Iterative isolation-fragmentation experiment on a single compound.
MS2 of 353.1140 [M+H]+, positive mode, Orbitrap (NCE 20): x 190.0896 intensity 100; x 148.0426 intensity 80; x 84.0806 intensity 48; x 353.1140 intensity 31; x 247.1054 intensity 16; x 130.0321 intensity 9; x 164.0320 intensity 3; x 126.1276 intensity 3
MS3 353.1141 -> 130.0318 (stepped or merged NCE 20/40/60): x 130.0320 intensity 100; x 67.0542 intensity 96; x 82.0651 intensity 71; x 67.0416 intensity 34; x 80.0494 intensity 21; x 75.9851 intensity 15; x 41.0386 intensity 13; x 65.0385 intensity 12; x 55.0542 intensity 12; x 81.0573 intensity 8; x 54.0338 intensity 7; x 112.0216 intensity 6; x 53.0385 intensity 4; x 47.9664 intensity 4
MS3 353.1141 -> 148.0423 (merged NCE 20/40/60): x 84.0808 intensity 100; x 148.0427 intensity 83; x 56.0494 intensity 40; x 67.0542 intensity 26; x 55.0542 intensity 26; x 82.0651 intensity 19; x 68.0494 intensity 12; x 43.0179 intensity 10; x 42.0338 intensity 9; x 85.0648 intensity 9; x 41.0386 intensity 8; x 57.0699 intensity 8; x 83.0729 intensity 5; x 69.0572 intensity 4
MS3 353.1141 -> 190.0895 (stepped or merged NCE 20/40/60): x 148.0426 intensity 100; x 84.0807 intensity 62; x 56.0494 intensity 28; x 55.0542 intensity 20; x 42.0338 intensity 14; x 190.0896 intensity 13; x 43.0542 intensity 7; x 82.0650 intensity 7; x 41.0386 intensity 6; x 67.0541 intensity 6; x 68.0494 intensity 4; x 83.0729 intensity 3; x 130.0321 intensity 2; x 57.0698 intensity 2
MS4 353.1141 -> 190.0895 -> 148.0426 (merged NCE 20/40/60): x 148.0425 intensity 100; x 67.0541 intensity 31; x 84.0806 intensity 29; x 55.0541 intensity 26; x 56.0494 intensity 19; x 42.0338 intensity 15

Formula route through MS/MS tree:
C14H20F3N2O3S+ -(C9H12F3NO2)-> C5H8NOS+
C14H20F3N2O3S+ -(C9H10F3NO)-> C5H10NO2S+
C14H20F3N2O3S+ -(C6H4F3NO)-> C8H16NO2S+ -(C3H6)-> C5H10NO2S+
- Which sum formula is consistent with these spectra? C14H19F3N2O3S
- Proposed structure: c1ccc(OCC2CCN(S(=O)(=O)C(C)C)C2)nc1C(F)(F)F
